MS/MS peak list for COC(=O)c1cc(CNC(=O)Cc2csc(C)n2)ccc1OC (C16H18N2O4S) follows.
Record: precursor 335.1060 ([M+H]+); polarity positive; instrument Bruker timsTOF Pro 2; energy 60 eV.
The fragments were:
70.995: 4; 77.039: 40 <C6H5+>; 79.054: 5 <C6H7+>; 89.038: 5 <C7H5+>; 90.046: 9 <C7H6+>; 91.054: 45 <C7H7+>; 105.034: 47 <C7H5O+>; 106.041: 22 <C7H6O+>; 112.021: 5 <C5H6NS+>; 118.042: 3 <C8H6O+>; 119.049: 18 <C8H7O+>; 133.029: 100 <C8H5O2+>; 135.042: 4; 147.045: 5 <C9H7O2+>; 149.060: 32 <C9H9O2+>; 179.071: 42 <C10H11O3+>
Ion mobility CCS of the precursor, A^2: 174.0
